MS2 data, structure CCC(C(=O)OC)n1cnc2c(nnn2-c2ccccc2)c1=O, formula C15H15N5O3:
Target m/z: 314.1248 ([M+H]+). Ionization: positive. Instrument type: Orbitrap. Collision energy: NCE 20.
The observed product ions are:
30-100%	254.1035 [C13H12N5O+],314.1244 [C15H16N5O3+]
5-30%	226.0976,282.0987 [C14H12N5O2+]
0-5%	83.0603,185.0584,186.0662,244.1059
